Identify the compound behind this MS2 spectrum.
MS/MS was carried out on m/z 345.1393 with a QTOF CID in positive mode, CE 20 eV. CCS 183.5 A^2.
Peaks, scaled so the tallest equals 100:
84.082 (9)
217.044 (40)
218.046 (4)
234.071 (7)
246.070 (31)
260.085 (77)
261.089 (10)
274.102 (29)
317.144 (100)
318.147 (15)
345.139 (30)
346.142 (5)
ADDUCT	[M+H]+
NEUTRAL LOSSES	CO (carbon monoxide) to 317.144
FORMULA	C17H20N4O2S
NAME	4-{4-[(2-methyl-3-oxo-1,4-diazepan-1-yl)methyl]-1,3-thiazol-2-yl}benzamide
SMILES	CC1C(=O)NCCCN1Cc1csc(-c2ccc(C(N)=O)cc2)n1
